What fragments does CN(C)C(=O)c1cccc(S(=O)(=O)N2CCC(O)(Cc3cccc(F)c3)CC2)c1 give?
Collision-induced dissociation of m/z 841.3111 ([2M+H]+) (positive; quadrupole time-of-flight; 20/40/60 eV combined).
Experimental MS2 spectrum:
M/Z: 403.149 241.065 175.092 841.312 147.060 212.038 229.065 148.077 243.060
Height: 1.00 0.37 0.15 0.03 0.03 0.03 0.03 0.02 0.02
